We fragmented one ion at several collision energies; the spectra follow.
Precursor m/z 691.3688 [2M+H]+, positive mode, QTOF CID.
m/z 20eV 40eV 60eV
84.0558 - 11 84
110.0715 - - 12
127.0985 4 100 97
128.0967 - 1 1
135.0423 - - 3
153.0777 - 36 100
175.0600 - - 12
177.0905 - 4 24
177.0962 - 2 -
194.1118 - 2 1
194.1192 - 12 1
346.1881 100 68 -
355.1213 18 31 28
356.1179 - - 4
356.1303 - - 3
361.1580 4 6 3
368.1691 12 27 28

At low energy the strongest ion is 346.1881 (C17H24N5O3+), but at high energy 153.0777 (C6H9N4O+) outgrows it.
What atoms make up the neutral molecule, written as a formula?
C17H23N5O3
Which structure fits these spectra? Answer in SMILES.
CC(NC(=O)NCC(C)(C)c1ccc2c(c1)OCO2)c1nncn1C
